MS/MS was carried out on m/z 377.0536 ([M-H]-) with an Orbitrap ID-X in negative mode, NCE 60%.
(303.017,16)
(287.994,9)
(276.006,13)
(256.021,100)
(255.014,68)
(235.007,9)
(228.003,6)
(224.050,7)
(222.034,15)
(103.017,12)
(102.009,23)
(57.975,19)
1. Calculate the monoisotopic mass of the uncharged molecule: 378.0620
2. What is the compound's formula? C16H15FN4O2S2
3. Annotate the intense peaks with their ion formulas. 303.017 C13H8FN4S2-, 256.021 C9H10N3O2S2-, 255.014 C12H4FN4S-
4. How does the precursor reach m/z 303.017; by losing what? C3H6O2
5. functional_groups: ester; aniline nitrogen; thioether; benzene ring; thiophene; pyrimidine; aryl fluoride
6. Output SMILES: CCOC(=O)c1sc2nc(SC)nc(Nc3ccc(F)cc3)c2c1N
